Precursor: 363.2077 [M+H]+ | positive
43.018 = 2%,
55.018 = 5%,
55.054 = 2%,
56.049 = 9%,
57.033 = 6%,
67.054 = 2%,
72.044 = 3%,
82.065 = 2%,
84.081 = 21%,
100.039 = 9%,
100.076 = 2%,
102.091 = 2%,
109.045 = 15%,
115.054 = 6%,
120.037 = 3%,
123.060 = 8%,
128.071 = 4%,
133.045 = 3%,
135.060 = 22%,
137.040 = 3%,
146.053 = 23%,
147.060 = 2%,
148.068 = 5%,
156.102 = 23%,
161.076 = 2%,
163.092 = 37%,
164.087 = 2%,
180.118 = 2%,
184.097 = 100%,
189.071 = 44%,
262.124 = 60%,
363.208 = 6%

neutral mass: 362.2006
candidate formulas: C20H27FN2O3 (-0.4 ppm), C10H25F3N8O3 (+0.7 ppm), C11H29F2N6O3P (-0.7 ppm), C15H30F4N2OS (-3.0 ppm), C13H24F2N8O2 (+3.9 ppm); 23 CHNOPSFCl formulas within 5 ppm
formula: C20H27FN2O3
smiles: CC1Cc2cc(F)ccc2C(C)N1C(=O)CCC(=O)N1CCC(O)CC1
instrument: Orbitrap ID-X, MSn scans merged into one pseudo-MS2
collision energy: NCE 15/20/40/60 merged
